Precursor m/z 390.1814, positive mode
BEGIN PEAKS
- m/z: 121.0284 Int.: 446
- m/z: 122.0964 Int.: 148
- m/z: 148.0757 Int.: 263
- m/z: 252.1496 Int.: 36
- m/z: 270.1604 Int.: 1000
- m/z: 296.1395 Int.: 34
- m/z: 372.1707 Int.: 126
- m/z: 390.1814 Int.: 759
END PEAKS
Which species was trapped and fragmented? [M+H]+
What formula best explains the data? C23H23N3O3
MS2 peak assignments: 270.1604 C16H20N3O+, 148.0757 C9H10NO+, 121.0284 C7H5O2+
Degree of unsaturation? 14
Class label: Benzenoids > Benzene and substituted derivatives > Anilides
Structural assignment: Cc1ccc(NC(=O)c2cccc(N(C)C)c2)cc1NC(=O)c1ccc(O)cc1
Instrument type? Orbitrap ID-X
Collision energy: 20% (normalized)
